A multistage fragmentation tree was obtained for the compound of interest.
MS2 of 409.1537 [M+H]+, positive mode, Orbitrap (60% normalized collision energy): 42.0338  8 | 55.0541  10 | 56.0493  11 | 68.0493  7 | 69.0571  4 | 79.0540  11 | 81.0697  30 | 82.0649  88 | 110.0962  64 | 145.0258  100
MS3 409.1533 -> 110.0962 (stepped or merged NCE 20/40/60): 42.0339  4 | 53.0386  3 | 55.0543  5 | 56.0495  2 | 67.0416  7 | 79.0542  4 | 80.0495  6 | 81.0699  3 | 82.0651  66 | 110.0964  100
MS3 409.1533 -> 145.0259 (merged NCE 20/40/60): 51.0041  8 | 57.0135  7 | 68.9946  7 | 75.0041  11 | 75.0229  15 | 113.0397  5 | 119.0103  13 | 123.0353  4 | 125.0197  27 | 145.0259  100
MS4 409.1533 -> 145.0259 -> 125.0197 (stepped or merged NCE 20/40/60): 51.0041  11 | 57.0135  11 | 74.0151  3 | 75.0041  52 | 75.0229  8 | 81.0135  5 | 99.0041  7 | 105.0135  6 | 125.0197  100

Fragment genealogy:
C21H21F4N2O2+ -(C14H9F4NO2)-> C7H12N+
C21H21F4N2O2+ -(C14H17FN2O2)-> C7H4F3+ -(FH)-> C7H3F2+
- Which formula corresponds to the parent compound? C21H20F4N2O2
- Compound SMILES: N12CCC(CC1)C(OC(=O)N(Cc1cc(F)c(F)c(F)c1)c1cccc(F)c1)C2
- Which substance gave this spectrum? Tarafenacin
